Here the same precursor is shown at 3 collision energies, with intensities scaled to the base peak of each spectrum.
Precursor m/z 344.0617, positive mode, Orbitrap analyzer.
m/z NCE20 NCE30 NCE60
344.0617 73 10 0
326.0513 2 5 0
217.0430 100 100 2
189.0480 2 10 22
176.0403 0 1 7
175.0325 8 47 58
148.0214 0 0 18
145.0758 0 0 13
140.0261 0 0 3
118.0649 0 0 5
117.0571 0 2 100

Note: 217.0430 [C11H9N2OS+] is the top peak at low CE, replaced by 117.0571 [C8H7N+] once the energy is high.
ADDUCT	[M+H]+
FRAGMENTS	217.0430 C11H9N2OS+, 189.0480 C10H9N2S+, 175.0325 C9H7N2S+, 148.0214 C8H6NS+, 145.0758 C9H9N2+, 117.0571 C8H7N+
FORMULA	C17H14ClN3OS
SMILES	C(=O)(CSc1ncc(-c2ccccc2)[nH]1)Nc1cccc(Cl)c1
